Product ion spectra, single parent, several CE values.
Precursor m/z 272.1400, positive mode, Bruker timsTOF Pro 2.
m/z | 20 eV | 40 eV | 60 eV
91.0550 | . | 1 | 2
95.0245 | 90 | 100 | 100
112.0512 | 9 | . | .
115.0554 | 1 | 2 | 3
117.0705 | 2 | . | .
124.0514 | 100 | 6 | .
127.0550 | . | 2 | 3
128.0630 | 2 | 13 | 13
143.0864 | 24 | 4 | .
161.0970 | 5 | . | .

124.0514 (C5H6N3O+) dominates at low energy and 95.0245 (C4H3N2O+) at high energy.
Question: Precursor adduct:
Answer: [M+H]+
Question: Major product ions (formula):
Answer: 143.0864 C11H11+; 128.0630 C10H8+; 124.0514 C5H6N3O+; 95.0245 C4H3N2O+
Question: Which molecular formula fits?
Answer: C15H17N3O2
Question: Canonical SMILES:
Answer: c1ccccc1C1OCCC1CNC(=O)c1cc[nH]n1
Question: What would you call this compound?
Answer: N-{[(2R,3S)-2-phenyloxolan-3-yl]methyl}-1H-pyrazole-3-carboxamide
